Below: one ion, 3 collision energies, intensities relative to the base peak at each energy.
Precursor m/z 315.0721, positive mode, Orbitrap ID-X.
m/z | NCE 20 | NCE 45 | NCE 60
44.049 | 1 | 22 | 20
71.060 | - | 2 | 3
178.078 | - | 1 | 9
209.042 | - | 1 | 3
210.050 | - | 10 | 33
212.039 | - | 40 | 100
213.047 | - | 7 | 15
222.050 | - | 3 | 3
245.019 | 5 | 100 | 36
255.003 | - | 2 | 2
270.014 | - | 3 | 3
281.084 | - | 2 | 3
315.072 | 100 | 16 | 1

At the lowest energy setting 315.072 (C17H16ClN2S+) is the base peak; at the highest, 212.039 (C14H9Cl+) is.
ADDUCT: [M+H]+
FORMULA: C17H15ClN2S
SMILES: Clc1ccc2c(c1)C(C1=NCCN1)c1ccccc1CS2
NAME: 2-(2-chloro-6,11-dihydrodibenzo[b,e]thiepin-11-yl)-4,5-dihydro-1H-imidazole
